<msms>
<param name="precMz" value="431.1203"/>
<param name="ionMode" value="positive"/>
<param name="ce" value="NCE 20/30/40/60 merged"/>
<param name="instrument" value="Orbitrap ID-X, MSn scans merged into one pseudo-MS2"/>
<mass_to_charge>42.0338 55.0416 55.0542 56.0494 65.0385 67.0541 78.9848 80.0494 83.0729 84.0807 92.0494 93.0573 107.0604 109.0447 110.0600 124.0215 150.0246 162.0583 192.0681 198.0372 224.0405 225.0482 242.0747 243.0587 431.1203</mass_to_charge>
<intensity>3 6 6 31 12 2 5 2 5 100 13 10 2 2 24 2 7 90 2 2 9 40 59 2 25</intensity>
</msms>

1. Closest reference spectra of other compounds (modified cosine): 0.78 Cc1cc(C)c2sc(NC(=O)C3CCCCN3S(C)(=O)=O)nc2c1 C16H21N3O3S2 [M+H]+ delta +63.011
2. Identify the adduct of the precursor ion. [M+H]+
3. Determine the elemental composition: C20H22N4O3S2
4. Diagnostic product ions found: 84.0807 = tetrahydropyridinium (piperidine type)
5. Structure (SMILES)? c1ccc2nc(N(Cc3ccccn3)C(=O)C3CCCCN3S(C)(=O)=O)sc2c1
